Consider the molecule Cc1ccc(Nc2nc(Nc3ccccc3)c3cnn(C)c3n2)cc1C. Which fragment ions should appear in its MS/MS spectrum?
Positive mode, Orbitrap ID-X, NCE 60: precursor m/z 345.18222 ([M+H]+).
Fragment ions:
77.03850 9
94.06503 16
95.04903 16
105.06979 12
106.07761 14
120.08073 16
130.06512 17
199.09786 100
224.09317 26
252.12433 18
328.15588 59
345.18225 17
